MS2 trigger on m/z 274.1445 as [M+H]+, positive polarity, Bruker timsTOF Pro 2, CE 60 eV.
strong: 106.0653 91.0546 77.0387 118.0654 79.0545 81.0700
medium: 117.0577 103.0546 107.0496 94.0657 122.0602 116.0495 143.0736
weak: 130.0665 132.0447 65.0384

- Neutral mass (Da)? 273.1365
- Which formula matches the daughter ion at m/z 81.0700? C6H9+
- Molecular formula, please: C16H19NO3
- Functional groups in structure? carboxylic acid; amide; benzene ring
- Report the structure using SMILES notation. O=C(O)CCc1ccc(NC(=O)C2CC=CCC2)cc1
